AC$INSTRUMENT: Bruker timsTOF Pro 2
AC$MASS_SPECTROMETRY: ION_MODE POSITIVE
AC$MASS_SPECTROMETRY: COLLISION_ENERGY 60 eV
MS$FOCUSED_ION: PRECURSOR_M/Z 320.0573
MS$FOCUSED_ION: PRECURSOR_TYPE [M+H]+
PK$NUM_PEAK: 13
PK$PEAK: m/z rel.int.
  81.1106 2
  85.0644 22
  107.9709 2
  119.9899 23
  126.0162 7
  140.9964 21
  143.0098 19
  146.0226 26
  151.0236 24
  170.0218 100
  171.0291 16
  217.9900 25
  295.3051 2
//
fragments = 170.0218 C8H3F3N+; 143.0098 C7H2F3+; 119.9899 C6H2NS+; 85.0644 C5H9O+
formula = C13H12F3NO3S
groups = nitrile, benzene ring, trifluoromethyl
smiles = N#Cc1ccc(S(=O)(=O)CC2CCCO2)cc1C(F)(F)F
